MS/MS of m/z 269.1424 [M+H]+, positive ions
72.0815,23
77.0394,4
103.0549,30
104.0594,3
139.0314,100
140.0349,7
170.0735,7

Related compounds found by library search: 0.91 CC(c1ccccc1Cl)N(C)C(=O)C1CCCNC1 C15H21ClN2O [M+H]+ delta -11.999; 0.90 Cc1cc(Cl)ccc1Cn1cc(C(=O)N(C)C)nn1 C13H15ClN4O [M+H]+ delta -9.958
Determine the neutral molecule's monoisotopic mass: 268.1342
Q: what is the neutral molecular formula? C14H21ClN2O
What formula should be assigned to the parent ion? C14H22ClN2O+
Identify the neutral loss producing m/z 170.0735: C5H9NO
Are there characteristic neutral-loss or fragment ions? 77.0394 = phenyl, 72.0815 = valine immonium
What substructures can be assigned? amide, primary amine, benzene ring, aryl chloride
Any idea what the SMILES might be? O=C(C(N)C(C)C)N(C)CCc1ccc(Cl)cc1
Which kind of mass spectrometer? Bruker timsTOF Pro 2
Energy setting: 40 eV
